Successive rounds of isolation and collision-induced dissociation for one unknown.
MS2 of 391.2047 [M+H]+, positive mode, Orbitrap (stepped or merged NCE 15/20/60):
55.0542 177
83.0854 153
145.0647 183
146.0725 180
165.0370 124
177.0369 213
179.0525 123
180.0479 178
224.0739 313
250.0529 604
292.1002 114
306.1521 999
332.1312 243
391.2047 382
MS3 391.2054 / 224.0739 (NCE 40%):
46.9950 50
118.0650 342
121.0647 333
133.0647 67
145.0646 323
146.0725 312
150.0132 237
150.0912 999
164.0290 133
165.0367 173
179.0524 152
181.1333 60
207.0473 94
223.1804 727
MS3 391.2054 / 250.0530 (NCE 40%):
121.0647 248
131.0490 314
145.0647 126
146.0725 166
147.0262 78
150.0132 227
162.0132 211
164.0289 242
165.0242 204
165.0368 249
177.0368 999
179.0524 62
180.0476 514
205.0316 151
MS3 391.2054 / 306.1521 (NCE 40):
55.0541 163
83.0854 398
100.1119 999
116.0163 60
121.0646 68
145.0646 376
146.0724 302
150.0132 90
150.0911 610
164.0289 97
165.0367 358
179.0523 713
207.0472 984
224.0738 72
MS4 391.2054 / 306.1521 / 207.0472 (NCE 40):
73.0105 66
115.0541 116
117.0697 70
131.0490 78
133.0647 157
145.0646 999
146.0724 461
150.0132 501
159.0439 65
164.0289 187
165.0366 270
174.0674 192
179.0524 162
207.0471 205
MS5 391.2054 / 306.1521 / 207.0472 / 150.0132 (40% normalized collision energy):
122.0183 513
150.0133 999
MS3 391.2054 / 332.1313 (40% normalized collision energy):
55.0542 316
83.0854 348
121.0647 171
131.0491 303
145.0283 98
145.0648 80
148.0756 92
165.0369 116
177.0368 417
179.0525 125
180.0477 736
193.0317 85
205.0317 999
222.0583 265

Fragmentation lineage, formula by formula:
C21H31N2O3S+, minus C10H17NO gives C11H14NO2S+
C21H31N2O3S+, minus C9H19N gives C12H12NO3S+
C21H31N2O3S+, minus C4H7NO gives C17H24NO2S+, minus C6H13N gives C11H11O2S+
C21H31N2O3S+, minus C3H9N gives C18H22NO3S+
Question: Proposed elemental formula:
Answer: C21H30N2O3S
Question: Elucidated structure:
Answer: COc1ccccc1C1C(C(=O)NC(C)C)SCC(=O)N1C1CCCCC1
